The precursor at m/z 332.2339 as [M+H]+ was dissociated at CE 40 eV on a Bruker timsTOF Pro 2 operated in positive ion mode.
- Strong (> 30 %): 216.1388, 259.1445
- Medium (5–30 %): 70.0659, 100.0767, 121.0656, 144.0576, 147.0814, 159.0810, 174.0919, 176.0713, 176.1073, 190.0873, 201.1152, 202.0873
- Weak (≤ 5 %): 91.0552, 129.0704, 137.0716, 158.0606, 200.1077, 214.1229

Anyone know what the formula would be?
C19H29N3O2
Molecular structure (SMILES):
COc1cccc(C2C(NC(=O)N(C)C(C)C)CCN2C2CC2)c1
